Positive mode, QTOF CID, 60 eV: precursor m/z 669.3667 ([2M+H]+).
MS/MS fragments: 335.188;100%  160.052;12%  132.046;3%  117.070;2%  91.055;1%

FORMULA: C20H22N4O
PRECURSOR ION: C40H45N8O2+
FRAGMENTS: 335.188 C20H23N4O+, 160.052 C8H6N3O+
GROUPS: amide, benzene ring, piperidine
SMILES: Cn1nnc2ccc(C(=O)N3CCCC(Cc4ccccc4)C3)cc21
